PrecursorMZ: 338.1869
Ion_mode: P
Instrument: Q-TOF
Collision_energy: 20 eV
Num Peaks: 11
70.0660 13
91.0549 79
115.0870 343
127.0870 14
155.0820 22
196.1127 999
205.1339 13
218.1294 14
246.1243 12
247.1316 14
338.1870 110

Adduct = [M+H]+
Formula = C20H23N3O2
Groups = amide; lactam; aniline nitrogen; benzene ring
Smiles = O=C(CN(Cc1ccccc1)c1ccccc1)NC1CCCNC1=O
